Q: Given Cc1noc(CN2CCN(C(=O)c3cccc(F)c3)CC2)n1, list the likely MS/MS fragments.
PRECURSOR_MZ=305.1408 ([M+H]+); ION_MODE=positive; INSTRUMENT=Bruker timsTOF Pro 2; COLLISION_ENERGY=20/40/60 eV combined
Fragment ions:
strong (>30%): 221.109 [C12H14FN2O+] 123.025 [C7H4FO+] 95.030 [C6H4F+]
medium (5-30%): 166.067 [C9H9FNO+] 192.082 [C11H11FNO+]
weak (<5%): 75.023 [C6H3+] 98.084 [C5H10N2+]
Collision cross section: 175.9
